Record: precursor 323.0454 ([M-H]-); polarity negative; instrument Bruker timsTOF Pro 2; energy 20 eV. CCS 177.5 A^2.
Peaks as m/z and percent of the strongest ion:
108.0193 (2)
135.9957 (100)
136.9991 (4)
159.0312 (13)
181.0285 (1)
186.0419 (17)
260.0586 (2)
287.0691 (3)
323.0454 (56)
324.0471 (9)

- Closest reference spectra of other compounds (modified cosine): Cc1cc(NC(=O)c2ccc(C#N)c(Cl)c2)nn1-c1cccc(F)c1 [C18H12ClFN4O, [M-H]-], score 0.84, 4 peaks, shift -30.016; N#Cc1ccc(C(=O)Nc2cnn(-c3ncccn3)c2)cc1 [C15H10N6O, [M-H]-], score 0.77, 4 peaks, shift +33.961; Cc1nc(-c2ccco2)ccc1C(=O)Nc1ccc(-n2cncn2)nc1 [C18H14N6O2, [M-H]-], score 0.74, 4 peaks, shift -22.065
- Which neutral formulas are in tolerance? C15H9ClN6O (+0.1 ppm), C10H14FN2O7P (+1.3 ppm), C14H19Cl2FOS (+2.8 ppm), C7H16Cl2F2N6S (+7.6 ppm); 99 CHNOPSFCl formulas within 10 ppm
- Elemental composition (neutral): C15H9ClN6O
- Formula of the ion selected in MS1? C15H8ClN6O-
- Assign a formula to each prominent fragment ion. 287.0691 C15H7N6O-; 186.0419 C8H4N5O-; 135.9957 C7H3ClN-
- Assigned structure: n1cccnc1-n1cc(NC(=O)c2cc(C#N)ccc2Cl)cn1
- Identity: 2-chloro-5-cyano-N-[1-(pyrimidin-2-yl)-1H-pyrazol-4-yl]benzamide
